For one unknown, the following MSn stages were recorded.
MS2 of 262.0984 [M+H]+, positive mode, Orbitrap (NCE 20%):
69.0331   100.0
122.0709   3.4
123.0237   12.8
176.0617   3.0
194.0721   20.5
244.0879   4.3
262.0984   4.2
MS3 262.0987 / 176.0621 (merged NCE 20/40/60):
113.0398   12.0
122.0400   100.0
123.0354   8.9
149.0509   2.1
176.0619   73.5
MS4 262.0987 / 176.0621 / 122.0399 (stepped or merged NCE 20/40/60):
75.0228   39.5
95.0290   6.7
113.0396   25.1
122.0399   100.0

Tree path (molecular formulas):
C13H13FN3O2+, minus C4H6O2 gives C9H7FN3+, minus C2H2N2 gives C7H5FN+
Formula: C13H12FN3O2
Smiles: O=C(NCc1noc(-c2ccc(F)cc2)n1)C1CC1
